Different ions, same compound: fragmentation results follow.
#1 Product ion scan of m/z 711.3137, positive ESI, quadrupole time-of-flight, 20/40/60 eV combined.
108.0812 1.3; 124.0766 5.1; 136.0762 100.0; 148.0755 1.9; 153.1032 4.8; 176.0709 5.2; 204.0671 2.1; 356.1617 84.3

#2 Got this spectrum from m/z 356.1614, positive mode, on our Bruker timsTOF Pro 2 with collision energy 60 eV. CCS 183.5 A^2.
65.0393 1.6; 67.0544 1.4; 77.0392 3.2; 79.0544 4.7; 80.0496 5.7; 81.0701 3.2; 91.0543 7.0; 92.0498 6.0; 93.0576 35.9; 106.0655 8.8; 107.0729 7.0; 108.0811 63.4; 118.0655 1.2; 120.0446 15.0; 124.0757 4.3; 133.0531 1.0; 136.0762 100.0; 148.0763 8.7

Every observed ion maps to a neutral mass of 355.1532 from 711.3137 as [2M+H]+, 355.1541 from 356.1614 as [M+H]+.
Formula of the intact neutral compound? C19H21N3O4
Main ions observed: from the [2M+H]+ precursor, 356.1617 C19H22N3O4+, 176.0709 C10H10NO2+, 153.1032 C8H13N2O+, 136.0762 C8H10NO+, 124.0766 C7H10NO+
Top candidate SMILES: Cc1cc(C)c(CNC(=O)CN2C(=O)C(C)Oc3ccccc32)c(=O)[nH]1
